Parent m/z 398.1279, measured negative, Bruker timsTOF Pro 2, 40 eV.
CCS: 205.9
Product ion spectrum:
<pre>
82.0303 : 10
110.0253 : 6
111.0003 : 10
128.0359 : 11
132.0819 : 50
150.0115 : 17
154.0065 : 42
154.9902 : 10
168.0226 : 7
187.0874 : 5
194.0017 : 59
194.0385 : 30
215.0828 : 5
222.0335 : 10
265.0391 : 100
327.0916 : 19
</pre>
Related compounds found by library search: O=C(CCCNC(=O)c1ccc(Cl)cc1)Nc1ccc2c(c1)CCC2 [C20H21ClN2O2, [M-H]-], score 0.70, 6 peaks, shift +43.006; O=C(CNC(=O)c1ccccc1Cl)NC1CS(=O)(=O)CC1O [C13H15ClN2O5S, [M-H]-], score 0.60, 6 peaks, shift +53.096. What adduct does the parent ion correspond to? [M-H]-. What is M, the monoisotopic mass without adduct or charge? 399.1350. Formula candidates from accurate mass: C18H25NO7S (0.0 ppm), C21H22ClN3O3 (+0.5 ppm), C17H26ClF3NO2P (+2.5 ppm), C17H28Cl2FNO4 (-6.9 ppm), C22H20ClF2N3 (+9.5 ppm); 136 CHNOPSFCl formulas within 10 ppm. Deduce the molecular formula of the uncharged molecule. C21H22ClN3O3. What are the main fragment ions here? 265.0391 C12H10ClN2O3-, 194.0017 C9H5ClNO2-, 132.0819 C9H10N-. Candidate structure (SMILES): NC(=O)CCC(NC(=O)c1ccc(Cl)cc1)C(=O)Nc1ccc2c(c1)CCC2.
